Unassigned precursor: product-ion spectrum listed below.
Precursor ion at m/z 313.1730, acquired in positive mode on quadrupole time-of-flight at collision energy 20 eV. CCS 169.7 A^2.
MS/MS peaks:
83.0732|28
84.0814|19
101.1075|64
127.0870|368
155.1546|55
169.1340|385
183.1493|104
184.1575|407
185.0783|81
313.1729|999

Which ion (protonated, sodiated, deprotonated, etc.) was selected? [M+H]+. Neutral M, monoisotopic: 312.1649. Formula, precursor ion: C16H23F2N2O2+. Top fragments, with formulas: 185.0783 C10H11F2O+, 184.1575 C10H20N2O+, 183.1493 C10H19N2O+, 169.1340 C9H17N2O+, 155.1546 C9H19N2+, 127.0870 C6H11N2O+, 101.1075 C5H13N2+. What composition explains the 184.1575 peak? C10H20N2O+. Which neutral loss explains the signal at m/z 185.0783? C6H12N2O. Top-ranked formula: C16H22F2N2O2. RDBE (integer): 6. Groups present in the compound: amide, primary amine, benzene ring, pyrrolidine, aryl fluoride. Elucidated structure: CC(C)C(Oc1ccc(F)cc1F)C(=O)N1CCC(CN)C1.
